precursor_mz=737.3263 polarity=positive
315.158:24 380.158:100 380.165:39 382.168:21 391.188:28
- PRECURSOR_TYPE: [2M+Na]+
- What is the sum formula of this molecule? C19H23N3O4
- Precursor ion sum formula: C38H46N6NaO8+
- MS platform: Bruker timsTOF Pro 2
- Collision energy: 20 eV
- CCS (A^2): 259.1
